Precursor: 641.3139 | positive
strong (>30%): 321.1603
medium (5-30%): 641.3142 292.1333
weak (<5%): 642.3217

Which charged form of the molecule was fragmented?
[2M+H]+
Identify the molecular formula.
C20H20N2O2
Q: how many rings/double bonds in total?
12
Structure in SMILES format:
O=C1NCC(C(=O)N2CCCc3ccccc3C2)c2ccccc21
Record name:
4-(2,3,4,5-tetrahydro-1H-2-benzazepine-2-carbonyl)-1,2,3,4-tetrahydroisoquinolin-1-one
MS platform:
Bruker timsTOF Pro 2
Energy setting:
20 eV
CCS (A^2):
243.3
